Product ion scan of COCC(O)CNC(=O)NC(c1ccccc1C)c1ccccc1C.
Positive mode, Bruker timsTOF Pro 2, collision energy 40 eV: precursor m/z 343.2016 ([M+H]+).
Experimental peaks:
# M/Z, Abund, label
106.087, 6, C4H12NO2+
153.070, 6, 
165.070, 37, 
167.086, 11, 
179.086, 7, C14H11+
180.094, 100, C14H12+
193.101, 6, C15H13+
195.117, 89, C15H15+
CCS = 184.7
